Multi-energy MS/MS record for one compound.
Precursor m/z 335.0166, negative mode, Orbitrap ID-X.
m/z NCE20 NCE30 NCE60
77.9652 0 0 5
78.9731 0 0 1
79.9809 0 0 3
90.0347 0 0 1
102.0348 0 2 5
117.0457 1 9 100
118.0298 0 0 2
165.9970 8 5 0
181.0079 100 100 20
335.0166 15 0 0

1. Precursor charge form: [M-H]-
2. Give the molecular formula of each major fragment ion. 181.0079 C7H5N2O2S-
3. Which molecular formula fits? C14H12N2O4S2
4. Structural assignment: N#Cc1cccc(S(=O)(=O)NC(CC(=O)O)c2ccsc2)c1
